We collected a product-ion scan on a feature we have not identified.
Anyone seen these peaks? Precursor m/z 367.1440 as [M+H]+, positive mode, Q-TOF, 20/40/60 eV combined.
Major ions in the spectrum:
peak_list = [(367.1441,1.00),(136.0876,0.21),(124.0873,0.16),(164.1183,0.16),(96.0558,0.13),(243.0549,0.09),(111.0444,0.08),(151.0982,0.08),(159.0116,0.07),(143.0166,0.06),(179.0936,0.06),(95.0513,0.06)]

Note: [M+H]+ assumed; M = 367.1440 - 1.0073 = 366.1367 Da.
Formula: C16H22N4O4S, +1.5 ppm, RDBE 8 (one of 94 candidates at 10 ppm).
Annotated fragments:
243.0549 C8H11N4O3S+, loss of C8H12O
164.1183 C9H14N3+, loss of C7H9NO4S
159.0116 C6H7O3S+, loss of C10H16N4O
151.0982 C7H11N4+, loss of C9H12O4S
136.0876 C7H10N3+, loss of C9H13NO4S
124.0873 C6H10N3+, loss of C10H13NO4S
96.0558 C4H6N3+, loss of C12H17NO4S
Pieces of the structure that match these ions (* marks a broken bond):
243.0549 *n1nccc1N1CCCC(NS(*)(=O)=O)C1=O
159.0116 *S(=O)(=O)c1cc(C)oc1C
136.0876 *CCN(*)c1ccnn1CC
124.0873 *CN(*)c1ccnn1CC
This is N-[1-(1-ethyl-1H-pyrazol-5-yl)-2-oxopiperidin-3-yl]-2,5-dimethylfuran-3-sulfonamide (C16H22N4O4S): c1(C)cc(S(=O)(=O)NC2CCCN(c3ccnn3CC)C2=O)c(C)o1
